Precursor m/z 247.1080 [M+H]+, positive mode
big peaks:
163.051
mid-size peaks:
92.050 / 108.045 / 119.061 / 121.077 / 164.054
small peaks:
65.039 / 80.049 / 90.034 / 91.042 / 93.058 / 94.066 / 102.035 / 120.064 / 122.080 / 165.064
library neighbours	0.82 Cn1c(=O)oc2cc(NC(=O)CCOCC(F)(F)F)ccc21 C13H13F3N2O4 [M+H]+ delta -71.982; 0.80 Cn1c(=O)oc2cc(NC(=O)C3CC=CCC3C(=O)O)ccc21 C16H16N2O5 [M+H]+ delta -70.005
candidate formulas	C13H14N2O3 (+1.1 ppm), C10H18ClF3O (+3.6 ppm), C8H14F4N2O2 (+6.4 ppm), C7H16F2N2O5 (-8.1 ppm), C13H17ClF2 (+8.3 ppm); 16 CHNOPSFCl formulas within 10 ppm
formula	C13H14N2O3
precursor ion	C13H15N2O3+
smiles	C=CCCC(=O)Nc1ccc2c(c1)oc(=O)n2C
instrument	Bruker timsTOF Pro 2
collision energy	40 eV
ccs	158.4
